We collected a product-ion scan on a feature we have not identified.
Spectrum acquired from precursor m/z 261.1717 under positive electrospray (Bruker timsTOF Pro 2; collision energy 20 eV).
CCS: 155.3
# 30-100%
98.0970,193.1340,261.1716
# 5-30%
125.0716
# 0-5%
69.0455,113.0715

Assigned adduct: [M+H]+. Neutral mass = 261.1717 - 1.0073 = 260.1644 Da.
Elemental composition C14H20N4O (+2.7 ppm, RDBE 7), picked from 8 formulas within 10 ppm.
Candidate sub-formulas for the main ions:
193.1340 C11H17N2O+, loss of C3H4N2
125.0716 C6H9N2O+, loss of C8H12N2
98.0970 C6H12N+, loss of C8H9N3O
69.0455 C3H5N2+, loss of C11H16N2O
Cleavage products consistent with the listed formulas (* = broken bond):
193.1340 *C1CN(C(=O)CCCC#N)CCC1C
98.0970 *C1CN(*)CCC1C
69.0455 *n1ccnc1
So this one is 5-[3-(1H-imidazol-1-yl)-4-methylpiperidin-1-yl]-5-oxopentanenitrile, C14H20N4O, with SMILES CC1CCN(C(=O)CCCC#N)CC1n1ccnc1.
